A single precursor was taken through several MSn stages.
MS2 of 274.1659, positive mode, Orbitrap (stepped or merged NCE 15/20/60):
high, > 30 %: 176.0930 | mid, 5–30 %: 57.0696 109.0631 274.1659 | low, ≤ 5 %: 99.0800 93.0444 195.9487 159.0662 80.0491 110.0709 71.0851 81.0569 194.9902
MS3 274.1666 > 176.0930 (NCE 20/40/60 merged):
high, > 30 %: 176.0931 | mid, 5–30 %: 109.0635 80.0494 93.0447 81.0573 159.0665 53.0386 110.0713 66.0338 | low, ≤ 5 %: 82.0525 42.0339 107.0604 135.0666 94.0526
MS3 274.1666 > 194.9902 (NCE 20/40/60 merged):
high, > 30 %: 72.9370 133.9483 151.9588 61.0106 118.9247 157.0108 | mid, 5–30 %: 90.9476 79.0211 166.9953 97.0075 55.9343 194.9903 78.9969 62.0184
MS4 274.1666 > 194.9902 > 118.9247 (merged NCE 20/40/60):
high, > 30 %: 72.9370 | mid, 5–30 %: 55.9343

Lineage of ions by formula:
C14H20N5O+ -(C6H10O)-> C8H10N5+
1. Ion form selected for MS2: [M+H]+
2. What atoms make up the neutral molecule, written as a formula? C14H19N5O
3. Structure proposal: Cc1ccc(-n2nccc2NC(=O)CC(C)(C)C)nn1
